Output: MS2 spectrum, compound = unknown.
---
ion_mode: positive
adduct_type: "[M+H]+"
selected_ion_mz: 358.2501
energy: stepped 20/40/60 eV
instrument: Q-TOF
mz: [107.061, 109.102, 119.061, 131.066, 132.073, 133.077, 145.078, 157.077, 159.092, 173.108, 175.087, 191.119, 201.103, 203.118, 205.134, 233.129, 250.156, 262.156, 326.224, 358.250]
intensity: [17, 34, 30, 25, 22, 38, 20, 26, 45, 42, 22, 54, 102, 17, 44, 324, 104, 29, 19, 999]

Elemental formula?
C21H31N3O2
Detected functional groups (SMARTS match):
amide; methoxy; pyrazole
Title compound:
N-[2-(cyclohex-1-en-1-yl)ethyl]-1-[1-(2-methoxyethyl)-1H-pyrazol-5-yl]bicyclo[2.1.1]hexane-5-carboxamide
Output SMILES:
COCCn1nccc1C12CCC(C1)C2C(=O)NCCC1=CCCCC1
